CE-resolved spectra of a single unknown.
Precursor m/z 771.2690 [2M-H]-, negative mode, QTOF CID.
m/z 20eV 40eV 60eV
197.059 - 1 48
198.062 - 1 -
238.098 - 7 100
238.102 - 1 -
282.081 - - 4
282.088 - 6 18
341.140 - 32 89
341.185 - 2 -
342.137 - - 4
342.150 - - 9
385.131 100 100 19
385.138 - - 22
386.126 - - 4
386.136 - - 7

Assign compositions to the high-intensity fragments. 385.131 C22H17N4O3-; 341.140 C21H17N4O-. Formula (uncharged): C22H18N4O3. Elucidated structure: O=C(O)C1CCC(c2nc3ccccc3c3nc(=O)c(-c4ccccc4)nn23)C1. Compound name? 3-{2-oxo-3-phenyl-2H-[1,2,4]triazino[2,3-c]quinazolin-6-yl}cyclopentane-1-carboxylic acid.
